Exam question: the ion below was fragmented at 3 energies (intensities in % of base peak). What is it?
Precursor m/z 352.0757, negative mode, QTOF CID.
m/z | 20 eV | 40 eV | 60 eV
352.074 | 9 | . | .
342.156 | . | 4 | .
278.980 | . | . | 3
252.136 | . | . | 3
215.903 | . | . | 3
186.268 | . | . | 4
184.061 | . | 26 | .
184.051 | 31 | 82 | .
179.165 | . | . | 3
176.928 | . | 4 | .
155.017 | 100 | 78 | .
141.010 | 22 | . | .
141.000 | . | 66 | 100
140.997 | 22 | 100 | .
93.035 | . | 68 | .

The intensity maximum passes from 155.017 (C7H7O2S-) at low energy to 141.000 (C6H5O2S-) at high energy.
1. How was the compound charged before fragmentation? [M-H]-
2. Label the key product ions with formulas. 184.051 C10H6N3O-; 155.017 C7H7O2S-; 141.000 C6H5O2S-
3. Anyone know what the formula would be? C18H15N3O3S
4. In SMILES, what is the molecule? O=S(=O)(CCNc1ncnc2c1oc1ccccc12)c1ccccc1
